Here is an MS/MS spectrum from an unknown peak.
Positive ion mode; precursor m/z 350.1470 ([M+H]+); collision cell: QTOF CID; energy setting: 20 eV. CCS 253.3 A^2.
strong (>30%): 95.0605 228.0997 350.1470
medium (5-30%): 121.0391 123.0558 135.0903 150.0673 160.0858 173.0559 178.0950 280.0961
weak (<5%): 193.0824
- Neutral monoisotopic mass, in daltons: 349.1402
- PRECURSOR_FORMULA: C18H19F3N3O+
- For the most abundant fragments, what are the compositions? 228.0997 C12H13F3N+, 150.0673 C7H8N3O+, 123.0558 C6H7N2O+, 121.0391 C6H5N2O+, 95.0605 C5H7N2+
- Annotate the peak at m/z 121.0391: C6H5N2O+
- Neutral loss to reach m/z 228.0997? C6H6N2O
- Formula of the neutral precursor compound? C18H18F3N3O
- In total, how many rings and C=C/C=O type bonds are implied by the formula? 10
- What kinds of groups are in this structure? amide; benzene ring; trifluoromethyl
- Top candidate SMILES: Cc1cnc(C(=O)N(C2CC2)C(C)c2cccc(C(F)(F)F)c2)cn1
